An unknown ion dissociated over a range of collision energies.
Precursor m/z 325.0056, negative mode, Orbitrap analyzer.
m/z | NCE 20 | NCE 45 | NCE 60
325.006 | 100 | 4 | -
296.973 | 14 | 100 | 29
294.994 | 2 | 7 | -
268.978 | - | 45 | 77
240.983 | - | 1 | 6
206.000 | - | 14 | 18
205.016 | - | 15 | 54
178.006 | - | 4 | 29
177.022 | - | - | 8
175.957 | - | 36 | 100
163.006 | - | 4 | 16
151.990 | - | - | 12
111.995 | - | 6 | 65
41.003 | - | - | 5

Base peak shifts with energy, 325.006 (C13H10ClN2O4S-) first, then 175.957 (C5H3ClNO2S-) at the top of the ramp.
1. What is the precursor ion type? [M-H]-
2. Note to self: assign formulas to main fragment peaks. 296.973 C11H6ClN2O4S-; 268.978 C10H6ClN2O3S-; 175.957 C5H3ClNO2S-; 111.995 C5H3ClN-
3. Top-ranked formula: C13H11ClN2O4S
4. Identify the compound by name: 6-chloro-N-(2,3-dihydro-1,4-benzodioxin-6-yl)-3-pyridinesulfonamide
5. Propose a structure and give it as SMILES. O=S(=O)(Nc1ccc2c(c1)OCCO2)c1ccc(Cl)nc1
